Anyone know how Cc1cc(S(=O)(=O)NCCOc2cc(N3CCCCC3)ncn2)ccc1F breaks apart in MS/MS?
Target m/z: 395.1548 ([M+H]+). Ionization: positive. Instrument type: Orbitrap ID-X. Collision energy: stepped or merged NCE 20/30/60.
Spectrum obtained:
# mz,rel_int
109.045,147
127.055,79
135.092,50
136.076,23
137.051,255
173.007,93
180.113,999
216.049,288
395.155,307
